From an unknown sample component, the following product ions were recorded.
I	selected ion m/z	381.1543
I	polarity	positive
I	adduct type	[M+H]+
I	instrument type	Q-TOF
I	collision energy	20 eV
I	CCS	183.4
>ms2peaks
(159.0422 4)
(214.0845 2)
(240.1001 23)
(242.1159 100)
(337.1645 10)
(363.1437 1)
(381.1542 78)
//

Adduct [M+H]+ -> M = 381.1543 - 1.0073 = 380.1470 Da
Elemental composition C18H19F3N4O2 (+2.7 ppm, RDBE 10), picked from 113 formulas within 10 ppm.
The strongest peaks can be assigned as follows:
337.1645 C17H20F3N4+, loss of carbon dioxide (CO2)
242.1159 C13H15F3N+, loss of C5H5N3O2
240.1001 C13H13F3N+, loss of C5H7N3O2
159.0422 C8H6F3+, loss of C10H14N4O2
The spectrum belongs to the C18H19F3N4O2 compound O=C(O)c1ccc(NC2CCN(Cc3cccc(C(F)(F)F)c3)CC2)nn1.
